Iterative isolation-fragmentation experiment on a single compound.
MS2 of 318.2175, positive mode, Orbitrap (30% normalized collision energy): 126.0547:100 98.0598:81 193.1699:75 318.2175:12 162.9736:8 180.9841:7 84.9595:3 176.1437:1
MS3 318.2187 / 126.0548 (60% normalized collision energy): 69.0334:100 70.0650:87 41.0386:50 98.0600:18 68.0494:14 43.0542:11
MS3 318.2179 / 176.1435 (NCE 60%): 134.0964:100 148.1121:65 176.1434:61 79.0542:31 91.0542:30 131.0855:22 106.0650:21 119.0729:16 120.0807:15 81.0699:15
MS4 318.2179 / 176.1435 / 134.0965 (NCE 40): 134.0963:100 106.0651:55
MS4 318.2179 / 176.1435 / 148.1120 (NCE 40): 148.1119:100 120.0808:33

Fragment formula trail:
C18H28N3O2+, minus C12H20N2 gives C6H8NO2+
C18H28N3O2+, minus C6H10N2O2 gives C12H18N+, minus C3H6 gives C9H12N+
C18H28N3O2+, minus C6H10N2O2 gives C12H18N+, minus C2H4 gives C10H14N+
adduct	[M+H]+
formula	C18H27N3O2
smiles	O=C1CCCN1CC(=O)N1N=C2CCCCC2C12CCCCC2
